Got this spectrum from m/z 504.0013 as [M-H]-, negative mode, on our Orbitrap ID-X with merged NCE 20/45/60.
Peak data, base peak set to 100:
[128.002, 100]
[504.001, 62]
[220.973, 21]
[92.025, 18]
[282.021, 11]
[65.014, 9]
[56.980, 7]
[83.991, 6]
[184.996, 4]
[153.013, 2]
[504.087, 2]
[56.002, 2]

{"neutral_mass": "505.0102", "formula": "C17H12Cl2F3N7O2S", "fragments": "128.002 C4H3ClN3-, 92.025 C4H2N3-, 83.991 C3H2NS-", "class": "Organoheterocyclic compounds > Diazines > Pyrimidines and pyrimidine derivatives", "smiles": "CC(NC(=O)c1ncnc(N)c1Cl)c1ncc(C(=O)Nc2cc(C(F)(F)F)c(Cl)cn2)s1"}
